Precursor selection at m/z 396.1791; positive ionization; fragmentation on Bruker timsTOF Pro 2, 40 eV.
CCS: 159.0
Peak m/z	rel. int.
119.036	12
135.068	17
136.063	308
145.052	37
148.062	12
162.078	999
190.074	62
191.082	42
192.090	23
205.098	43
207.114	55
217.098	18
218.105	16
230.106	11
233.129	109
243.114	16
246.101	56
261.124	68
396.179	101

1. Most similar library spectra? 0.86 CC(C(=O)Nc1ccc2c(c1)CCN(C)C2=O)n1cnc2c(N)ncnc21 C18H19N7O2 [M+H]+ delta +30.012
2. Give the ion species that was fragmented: [M+H]+
3. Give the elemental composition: C19H21N7O3
4. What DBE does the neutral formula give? 13
5. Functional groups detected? amide; lactam; methoxy; benzene ring; imidazole; pyrimidine
6. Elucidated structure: COc1cc(NC(=O)C(C)n2cnc3c(N)ncnc32)ccc1N1CCCC1=O
